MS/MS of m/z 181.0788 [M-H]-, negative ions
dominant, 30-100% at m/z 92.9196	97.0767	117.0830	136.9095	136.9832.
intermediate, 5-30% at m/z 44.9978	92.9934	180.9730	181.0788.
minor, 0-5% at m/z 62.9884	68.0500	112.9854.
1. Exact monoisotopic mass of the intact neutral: 182.0867
2. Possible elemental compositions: C11H15Cl (-0.8 ppm), C9H11FN2O (+2.9 ppm), C6H12F2N2O2 (-3.3 ppm)
3. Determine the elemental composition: C6H12F2N2O2
4. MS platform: Orbitrap ID-X
5. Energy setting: NCE 20%
